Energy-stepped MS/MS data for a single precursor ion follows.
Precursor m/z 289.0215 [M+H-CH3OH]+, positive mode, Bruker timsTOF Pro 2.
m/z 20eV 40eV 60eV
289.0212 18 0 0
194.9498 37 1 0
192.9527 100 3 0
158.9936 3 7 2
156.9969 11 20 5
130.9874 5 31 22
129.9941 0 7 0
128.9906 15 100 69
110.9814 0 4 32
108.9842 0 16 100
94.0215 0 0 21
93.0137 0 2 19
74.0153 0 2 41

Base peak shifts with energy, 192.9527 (C6H3ClFO2S+) first, then 108.9842 (C6H2Cl+) at the top of the ramp.
Question: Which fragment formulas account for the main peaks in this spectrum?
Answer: 192.9527 C6H3ClFO2S+; 128.9906 C6H3ClF+; 108.9842 C6H2Cl+; 94.0215 C6H3F+; 93.0137 C6H2F+; 74.0153 C6H2+
Question: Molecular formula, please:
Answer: C12H14ClFN2O3S
Question: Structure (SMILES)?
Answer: c1(S(=O)(=O)N(CCC#N)CCOC)cccc(Cl)c1F
